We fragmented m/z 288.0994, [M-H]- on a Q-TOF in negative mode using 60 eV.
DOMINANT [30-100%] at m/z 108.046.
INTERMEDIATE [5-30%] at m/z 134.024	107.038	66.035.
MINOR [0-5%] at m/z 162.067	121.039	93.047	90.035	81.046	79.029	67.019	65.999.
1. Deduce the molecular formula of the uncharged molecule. C14H15N3O4
2. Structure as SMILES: Cc1cnn(CC(=O)Nc2cccc(OCC(=O)O)c2)c1
